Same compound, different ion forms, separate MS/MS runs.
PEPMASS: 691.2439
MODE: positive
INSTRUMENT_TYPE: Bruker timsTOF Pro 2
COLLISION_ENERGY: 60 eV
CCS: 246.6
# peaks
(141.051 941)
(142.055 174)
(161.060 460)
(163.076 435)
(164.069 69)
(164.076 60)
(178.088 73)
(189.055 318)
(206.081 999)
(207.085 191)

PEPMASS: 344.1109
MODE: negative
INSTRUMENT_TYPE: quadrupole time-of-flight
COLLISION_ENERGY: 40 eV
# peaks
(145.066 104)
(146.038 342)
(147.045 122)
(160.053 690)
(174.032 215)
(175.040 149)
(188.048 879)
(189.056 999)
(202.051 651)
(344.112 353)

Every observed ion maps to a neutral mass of 345.1183 from 691.2439 as [2M+H]+, 345.1182 from 344.1109 as [M-H]-.
FORMULA	C19H17F2NO3
FRAGMENTS	from the [M-H]- precursor, 202.051 C11H8NO3-; 189.056 C11H9O3-; 188.048 C11H8O3-; 160.053 C10H8O2-; 146.038 C9H6O2-
SMILES	c1cc(C(C)NCc2cc(=O)oc3c(C)c(O)ccc23)cc(F)c1F
